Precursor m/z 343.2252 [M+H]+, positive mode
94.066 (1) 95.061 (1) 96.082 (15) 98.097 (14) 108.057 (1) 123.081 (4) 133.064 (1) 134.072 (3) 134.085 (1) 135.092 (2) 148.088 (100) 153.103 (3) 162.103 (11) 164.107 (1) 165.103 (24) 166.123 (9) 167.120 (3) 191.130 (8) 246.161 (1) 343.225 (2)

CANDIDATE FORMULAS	C10H28ClFN10 (+2.4 ppm), C20H29F3O (+2.6 ppm), C18H26N6O (+3.3 ppm), C23H28F2 (+5.9 ppm), C20H35ClS (+9.1 ppm); 25 CHNOPSFCl formulas within 10 ppm
FORMULA	C18H26N6O
SMILES	Cn1ccnc1C1OCCC1CN1CCC(Nc2cccnn2)CC1
INSTRUMENT	Bruker timsTOF Pro 2
COLLISION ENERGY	40 eV
CCS	179.7
